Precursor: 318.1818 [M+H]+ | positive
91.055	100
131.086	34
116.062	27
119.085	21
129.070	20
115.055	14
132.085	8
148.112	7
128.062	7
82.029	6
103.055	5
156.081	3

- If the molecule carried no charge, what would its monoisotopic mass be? 317.1739
- Which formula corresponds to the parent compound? C17H23N3O3
- Annotated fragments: 131.086 C10H11+; 129.070 C10H9+; 119.085 C9H11+; 116.062 C9H8+; 91.055 C7H7+
- Structural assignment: NC(=O)C1CCC(CNC(=O)N2CCc3ccccc3CC2)O1
- Which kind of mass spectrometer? Bruker timsTOF Pro 2
- Energy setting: 60 eV
- Collision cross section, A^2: 173.9
